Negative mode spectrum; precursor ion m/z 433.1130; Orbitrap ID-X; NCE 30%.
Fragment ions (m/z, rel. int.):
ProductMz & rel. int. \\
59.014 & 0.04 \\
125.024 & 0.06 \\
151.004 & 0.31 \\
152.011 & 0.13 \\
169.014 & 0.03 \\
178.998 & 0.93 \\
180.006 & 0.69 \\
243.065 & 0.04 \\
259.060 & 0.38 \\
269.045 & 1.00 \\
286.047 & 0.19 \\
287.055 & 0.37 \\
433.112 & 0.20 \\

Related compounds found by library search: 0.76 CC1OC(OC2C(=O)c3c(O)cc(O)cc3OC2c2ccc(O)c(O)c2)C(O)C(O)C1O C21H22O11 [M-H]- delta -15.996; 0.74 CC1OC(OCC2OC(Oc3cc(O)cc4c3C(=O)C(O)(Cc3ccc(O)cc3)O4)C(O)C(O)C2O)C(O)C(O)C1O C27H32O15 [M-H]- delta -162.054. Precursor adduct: [M-H]-. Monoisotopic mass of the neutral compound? 434.1213. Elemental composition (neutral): C21H22O10. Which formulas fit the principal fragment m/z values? 269.045 C15H9O5-, 180.006 C8H4O5-, 178.998 C8H3O5-. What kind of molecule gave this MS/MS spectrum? Flavonoid glycosides. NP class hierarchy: Shikimates and Phenylpropanoids > Flavonoids > Dihydroflavonols. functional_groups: ketone; phenol; alcohol; glycoside; benzene ring. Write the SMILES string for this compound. CC1OC(OC2C(=O)c3c(O)cc(O)cc3OC2c2ccc(O)cc2)C(O)C(O)C1O. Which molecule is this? Engeletin.
